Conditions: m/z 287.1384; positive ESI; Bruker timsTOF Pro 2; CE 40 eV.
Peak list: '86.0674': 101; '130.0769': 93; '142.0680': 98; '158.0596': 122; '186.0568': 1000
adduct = [M+H]+
neutral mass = 286.1317
candidate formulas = C13H22ClF3O (0.0 ppm), C16H18N2O3 (-2.2 ppm), C11H18F4N2O2 (+2.4 ppm), C12H14N8O (+7.2 ppm); 27 CHNOPSFCl formulas within 10 ppm
formula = C16H18N2O3
fragments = 186.0568 C11H8NO2+; 158.0596 C10H8NO+; 142.0680 C10H8N+
smiles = COCC1CCN1C(=O)c1cnc2cc(C)ccc2c1O
